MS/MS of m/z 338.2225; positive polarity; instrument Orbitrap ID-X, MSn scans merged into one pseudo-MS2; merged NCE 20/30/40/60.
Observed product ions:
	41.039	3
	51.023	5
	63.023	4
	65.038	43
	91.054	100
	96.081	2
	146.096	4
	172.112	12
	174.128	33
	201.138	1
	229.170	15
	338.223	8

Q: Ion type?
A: [M+H]+
Q: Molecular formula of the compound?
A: C21H27N3O
Q: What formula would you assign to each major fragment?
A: 174.128 C12H16N+; 91.054 C7H7+; 65.038 C5H5+
Q: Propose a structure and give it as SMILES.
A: Cc1cc(OC2CN(C3CCN(Cc4ccccc4)CC3)C2)ccn1
